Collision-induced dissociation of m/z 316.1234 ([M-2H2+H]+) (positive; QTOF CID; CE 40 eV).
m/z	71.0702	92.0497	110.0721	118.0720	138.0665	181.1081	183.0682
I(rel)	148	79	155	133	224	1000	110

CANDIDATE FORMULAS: C10H16F3N9 (-2.0 ppm), C15H21N5OS (+2.3 ppm), C7H20ClF2N9O (+8.4 ppm); 32 CHNOPSFCl formulas within 10 ppm
FORMULA: C15H21N5OS
FRAGMENTS: 181.1081 C8H13N4O+; 138.0665 C6H8N3O+; 110.0721 C5H8N3+
GROUPS: tertiary amine, urea, thiophene, pyrazole
SMILES: Cc1nn(C)cc1NC(=O)NCCN1CCc2sccc2C1
